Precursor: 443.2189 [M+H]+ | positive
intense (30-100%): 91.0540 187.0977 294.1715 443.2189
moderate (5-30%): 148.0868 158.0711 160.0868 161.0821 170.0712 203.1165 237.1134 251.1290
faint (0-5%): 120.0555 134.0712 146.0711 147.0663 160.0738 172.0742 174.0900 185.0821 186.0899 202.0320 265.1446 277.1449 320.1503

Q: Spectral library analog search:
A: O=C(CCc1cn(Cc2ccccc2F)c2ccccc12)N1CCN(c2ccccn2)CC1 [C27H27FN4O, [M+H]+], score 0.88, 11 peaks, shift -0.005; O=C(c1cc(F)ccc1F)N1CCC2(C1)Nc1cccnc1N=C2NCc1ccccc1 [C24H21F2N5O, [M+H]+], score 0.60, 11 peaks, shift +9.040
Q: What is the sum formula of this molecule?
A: C25H26N6O2
Q: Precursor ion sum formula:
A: C25H27N6O2+
Q: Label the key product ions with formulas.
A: 294.1715 C17H20N5+; 251.1290 C15H15N4+; 237.1134 C14H13N4+; 203.1165 C10H13N5+; 187.0977 C10H11N4+; 161.0821 C8H9N4+; 160.0868 C9H10N3+; 91.0540 C7H7+
Q: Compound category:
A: Benzenoids / Benzene and substituted derivatives
Q: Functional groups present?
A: methoxy; urea; benzene ring; pyridine; pyrrolidine
Q: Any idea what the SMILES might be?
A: c1ccccc1CNC1=Nc2ncccc2NC12CCN(C(=O)Nc1ccc(OC)cc1)C2
Q: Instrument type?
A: Orbitrap ID-X
Q: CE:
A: NCE 20/45/60 merged
